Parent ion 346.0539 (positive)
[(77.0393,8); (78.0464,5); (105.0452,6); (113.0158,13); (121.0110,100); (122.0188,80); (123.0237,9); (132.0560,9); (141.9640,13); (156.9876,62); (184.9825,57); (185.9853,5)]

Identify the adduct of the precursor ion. [M+H]+. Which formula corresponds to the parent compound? C15H12ClN5OS. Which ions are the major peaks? 184.9825 C8H6ClOS+; 156.9876 C7H6ClS+; 141.9640 C6H3ClS+; 122.0188 C7H6S+; 121.0110 C7H5S+; 113.0158 C6H6Cl+; 78.0464 C6H6+; 77.0393 C6H5+. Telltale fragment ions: 77.0393 = phenyl. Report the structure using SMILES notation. CSc1ccc(Cl)c(C(=O)Nc2ccc(-c3nnn[nH]3)cc2)c1. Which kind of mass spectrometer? Bruker timsTOF Pro 2. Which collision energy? 60 eV.
